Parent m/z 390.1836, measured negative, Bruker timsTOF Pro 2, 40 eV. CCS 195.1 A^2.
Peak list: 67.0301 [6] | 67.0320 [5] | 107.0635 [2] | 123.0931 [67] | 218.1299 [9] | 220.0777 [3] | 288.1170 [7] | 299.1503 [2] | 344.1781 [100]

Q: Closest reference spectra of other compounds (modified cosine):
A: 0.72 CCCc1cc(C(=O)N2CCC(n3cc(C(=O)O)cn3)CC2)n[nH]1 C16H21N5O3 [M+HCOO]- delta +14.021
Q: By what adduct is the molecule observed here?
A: [M+HCOO]-
Q: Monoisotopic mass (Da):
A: 345.1853
Q: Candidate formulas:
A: C19H24FN3O2 (+0.4 ppm), C14H27N5O3S (+5.6 ppm), C12H29F2N5S2 (+6.2 ppm), C16H28FN3O2S (-9.4 ppm); 35 CHNOPSFCl formulas within 10 ppm
Q: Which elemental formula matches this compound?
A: C19H24FN3O2
Q: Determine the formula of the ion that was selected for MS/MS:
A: C20H25FN3O4-
Q: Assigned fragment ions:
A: 344.1781 C19H23FN3O2-; 218.1299 C12H16N3O-; 123.0931 C7H11N2-
Q: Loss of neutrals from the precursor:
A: CH2O2 (formic acid from the adduct) to 344.1781
Q: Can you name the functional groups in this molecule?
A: amide, benzene ring, pyrazole, aryl fluoride
Q: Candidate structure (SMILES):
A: CC(C)(C)n1cc(C(=O)NC2(c3cccc(F)c3)CCOCC2)cn1
